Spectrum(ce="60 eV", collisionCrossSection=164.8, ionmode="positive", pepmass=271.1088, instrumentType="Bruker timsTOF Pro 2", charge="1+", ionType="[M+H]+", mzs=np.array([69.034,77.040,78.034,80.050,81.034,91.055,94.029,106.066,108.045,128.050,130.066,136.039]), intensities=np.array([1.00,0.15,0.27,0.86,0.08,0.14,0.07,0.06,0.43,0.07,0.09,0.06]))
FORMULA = C15H14N2O3
SMILES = O=C(Nc1ccc2c(c1)COC2)c1ncoc1C1CC1
NAME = 5-cyclopropyl-N-(1,3-dihydro-2-benzofuran-5-yl)-1,3-oxazole-4-carboxamide
